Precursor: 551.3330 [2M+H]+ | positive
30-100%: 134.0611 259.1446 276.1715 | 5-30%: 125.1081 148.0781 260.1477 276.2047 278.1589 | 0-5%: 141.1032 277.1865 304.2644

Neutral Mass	275.1634
Formula	C15H21N3O2
Fragments	276.1715 C15H22N3O2+; 259.1446 C15H19N2O2+; 141.1032 C7H13N2O+; 134.0611 C8H8NO+; 125.1081 C7H13N2+
Smiles	NCc1ccc(C(=O)N2CCCC(CC(N)=O)C2)cc1
Instrument	Bruker timsTOF Pro 2
Collision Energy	40 eV
Ccs	236.2
